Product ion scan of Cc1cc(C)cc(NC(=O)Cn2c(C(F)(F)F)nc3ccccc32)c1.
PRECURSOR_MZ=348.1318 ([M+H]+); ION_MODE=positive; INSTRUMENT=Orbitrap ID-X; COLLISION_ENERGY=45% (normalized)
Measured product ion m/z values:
strong (>30%): 134.0964
medium (5-30%): 107.0854 117.0698 119.0855 147.0679 162.0915 186.0334 187.0481
weak (<5%): 121.0647 168.0229
